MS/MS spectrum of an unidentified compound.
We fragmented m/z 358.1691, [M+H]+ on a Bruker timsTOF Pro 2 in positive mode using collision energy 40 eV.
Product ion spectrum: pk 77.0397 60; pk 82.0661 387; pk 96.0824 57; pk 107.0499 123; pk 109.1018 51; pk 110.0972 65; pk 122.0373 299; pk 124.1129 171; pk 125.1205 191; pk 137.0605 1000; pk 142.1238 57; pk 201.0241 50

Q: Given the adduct [M+H]+, what is the neutral mass? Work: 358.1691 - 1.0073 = 357.1618 Da.
Taking C17H27NO5S from the 53 candidates at 10 ppm (+2.3 ppm error, RDBE 5).
Peak-by-peak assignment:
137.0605 C8H9O2+, loss of C9H19NO3S
125.1205 C8H15N+, loss of C9H13O5S
124.1129 C8H14N+, loss of C9H14O5S
122.0373 C7H6O2+, loss of C10H22NO3S
110.0972 C7H12N+, loss of C10H16O5S
107.0499 C7H7O+, loss of C10H21NO4S
96.0824 C6H10N+, loss of C11H18O5S
82.0661 C5H8N+, loss of C12H20O5S
77.0397 C6H5+, loss of C11H23NO5S; phenyl
Cleavage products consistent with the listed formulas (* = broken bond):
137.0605 *c1cc(OC)cc(OC)c1
125.1205 *CCC1CCCCN(*)C1
124.1129 *CCC1CCCCN(*)C1
110.0972 *CC1CCCCN(*)C1
Our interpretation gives 1-(3,5-dimethoxybenzenesulfonyl)-3-(2-methoxyethyl)azepane (C17H27NO5S): COCCC1CCCCN(S(=O)(=O)c2cc(OC)cc(OC)c2)C1
